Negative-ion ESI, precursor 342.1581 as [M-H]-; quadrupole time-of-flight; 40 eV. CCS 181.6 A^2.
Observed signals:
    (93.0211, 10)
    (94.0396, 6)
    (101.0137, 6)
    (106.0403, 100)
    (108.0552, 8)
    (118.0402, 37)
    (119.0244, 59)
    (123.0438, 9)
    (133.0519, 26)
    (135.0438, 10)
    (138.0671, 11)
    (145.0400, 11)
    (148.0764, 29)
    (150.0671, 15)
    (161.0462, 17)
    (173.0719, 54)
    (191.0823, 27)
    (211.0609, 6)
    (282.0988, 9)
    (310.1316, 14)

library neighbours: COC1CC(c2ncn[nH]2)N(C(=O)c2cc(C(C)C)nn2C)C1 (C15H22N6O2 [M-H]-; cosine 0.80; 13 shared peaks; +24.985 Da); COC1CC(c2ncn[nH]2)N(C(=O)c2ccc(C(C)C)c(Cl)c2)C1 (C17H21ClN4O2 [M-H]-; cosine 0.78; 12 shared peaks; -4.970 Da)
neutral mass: 343.1644
formula: C17H21N5O3
fragments: 173.0719 C10H9N2O-, 148.0764 C9H10NO-, 119.0244 C6H3N2O-, 118.0402 C6H4N3-, 106.0403 C5H4N3-
groups: amide; methoxy; pyridine; pyrrolidine
smiles: COC1CC(c2ncn[nH]2)N(C(=O)c2ccnc(OC3CCC3)c2)C1
